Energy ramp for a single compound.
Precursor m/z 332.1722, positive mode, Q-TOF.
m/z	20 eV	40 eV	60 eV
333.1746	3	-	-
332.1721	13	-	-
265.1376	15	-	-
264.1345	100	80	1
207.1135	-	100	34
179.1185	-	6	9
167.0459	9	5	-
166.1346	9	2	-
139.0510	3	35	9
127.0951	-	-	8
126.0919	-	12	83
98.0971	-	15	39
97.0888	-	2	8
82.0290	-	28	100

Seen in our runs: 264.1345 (C13H18N3O3+) tops the low-energy scan, 82.0290 (C4H4NO+) tops the high-energy scan.
{"adduct": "[M+H]+", "formula": "C16H21N5O3", "smiles": "Cn1c(=O)ccn(CC(=O)N2CCCCC2Cn2cccn2)c1=O", "name": "3-methyl-1-(2-oxo-2-{2-[(1H-pyrazol-1-yl)methyl]piperidin-1-yl}ethyl)-1,2,3,4-tetrahydropyrimidine-2,4-dione"}
